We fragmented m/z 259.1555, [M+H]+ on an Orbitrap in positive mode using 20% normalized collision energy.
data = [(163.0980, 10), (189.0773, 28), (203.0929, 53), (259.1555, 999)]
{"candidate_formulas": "C6H20ClFN8 (-0.5 ppm), C14H18N4O (+0.6 ppm), C11H19FN4O2 (-3.8 ppm); 4 CHNOPSFCl formulas within 5 ppm", "formula": "C14H18N4O", "fragments": "203.0929 C10H11N4O+", "smiles": "Cc1nn(C)c2ncc(NC(=O)C3CC3(C)C)cc12"}
